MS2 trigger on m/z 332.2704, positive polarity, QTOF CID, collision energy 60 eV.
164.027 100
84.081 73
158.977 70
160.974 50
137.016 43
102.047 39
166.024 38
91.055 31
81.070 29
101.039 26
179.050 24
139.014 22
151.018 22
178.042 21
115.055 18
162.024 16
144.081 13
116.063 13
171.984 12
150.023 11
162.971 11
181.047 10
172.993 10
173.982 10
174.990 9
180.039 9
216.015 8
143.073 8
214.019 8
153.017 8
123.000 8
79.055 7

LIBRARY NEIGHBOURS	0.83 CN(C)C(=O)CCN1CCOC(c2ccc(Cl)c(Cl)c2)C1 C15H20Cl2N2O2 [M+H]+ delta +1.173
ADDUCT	[M+H]+
CANDIDATE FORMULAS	C17H34FN3O2 (-1.2 ppm), C20H33N3O (+2.3 ppm), C19H38ClNO (-3.2 ppm); 6 CHNOPSFCl formulas within 10 ppm
FORMULA	C20H33N3O
FRAGMENTS	144.081 C10H10N+; 115.055 C9H7+; 91.055 C7H7+; 84.081 C5H10N+; 81.070 C6H9+
SMILES	CC(CCc1ccccc1)NC(=O)NC1CC(C)(C)NC(C)(C)C1
